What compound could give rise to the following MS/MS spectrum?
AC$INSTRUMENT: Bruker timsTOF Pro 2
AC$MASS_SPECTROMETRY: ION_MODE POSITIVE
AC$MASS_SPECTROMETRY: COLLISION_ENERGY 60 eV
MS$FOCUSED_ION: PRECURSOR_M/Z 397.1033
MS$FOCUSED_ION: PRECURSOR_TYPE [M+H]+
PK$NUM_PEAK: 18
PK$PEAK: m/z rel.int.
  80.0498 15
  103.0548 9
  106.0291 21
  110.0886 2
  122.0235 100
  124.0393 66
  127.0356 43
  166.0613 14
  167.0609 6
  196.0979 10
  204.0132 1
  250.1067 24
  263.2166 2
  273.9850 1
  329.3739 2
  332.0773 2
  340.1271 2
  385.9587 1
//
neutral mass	396.0955
precursor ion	C18H19F2N2O4S+
fragments	127.0356 C7H5F2+
formula	C18H18F2N2O4S
rdbe	10
groups	lactam, methoxy, sulfonamide, benzene ring, aryl fluoride
smiles	COCC(NS(=O)(=O)c1ccc2c(c1)C(=O)NCC2)c1ccc(F)c(F)c1
